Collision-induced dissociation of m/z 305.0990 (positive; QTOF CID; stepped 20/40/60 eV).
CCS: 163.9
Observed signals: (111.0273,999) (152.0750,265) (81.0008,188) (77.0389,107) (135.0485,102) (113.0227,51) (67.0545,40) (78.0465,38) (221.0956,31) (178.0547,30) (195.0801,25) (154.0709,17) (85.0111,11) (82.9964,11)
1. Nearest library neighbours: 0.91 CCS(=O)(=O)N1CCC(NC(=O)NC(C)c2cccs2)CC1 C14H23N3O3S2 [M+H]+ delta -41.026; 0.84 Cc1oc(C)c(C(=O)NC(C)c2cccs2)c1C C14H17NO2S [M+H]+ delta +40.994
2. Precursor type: [M+H]+
3. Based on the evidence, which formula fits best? C12H20N2O3S2
4. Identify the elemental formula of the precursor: C12H21N2O3S2+
5. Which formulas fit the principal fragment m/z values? 152.0750 C5H14NO2S+; 111.0273 C6H7S+; 81.0008 CH5O2S+
6. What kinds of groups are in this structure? sulfone, urea, thiophene
7. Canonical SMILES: CC(CCS(C)(=O)=O)NC(=O)NC(C)c1cccs1
